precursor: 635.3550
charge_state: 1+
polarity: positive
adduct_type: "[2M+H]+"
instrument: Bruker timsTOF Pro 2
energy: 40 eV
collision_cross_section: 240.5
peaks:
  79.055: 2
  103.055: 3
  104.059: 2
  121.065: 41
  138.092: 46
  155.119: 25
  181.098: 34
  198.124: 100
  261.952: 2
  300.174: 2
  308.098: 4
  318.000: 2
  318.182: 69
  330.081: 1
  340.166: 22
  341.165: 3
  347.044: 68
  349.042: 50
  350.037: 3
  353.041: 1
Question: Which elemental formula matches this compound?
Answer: C17H23N3O3
Question: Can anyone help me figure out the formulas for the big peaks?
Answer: 318.182 C17H24N3O3+, 198.124 C9H16N3O2+, 138.092 C8H12NO+
Question: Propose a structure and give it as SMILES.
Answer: O=C(NCC(C)c1c(C)noc1C)NC(CO)c1ccccc1
Question: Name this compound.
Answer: 3-[2-(3,5-dimethyl-1,2-oxazol-4-yl)propyl]-1-[(1S)-2-hydroxy-1-phenylethyl]urea
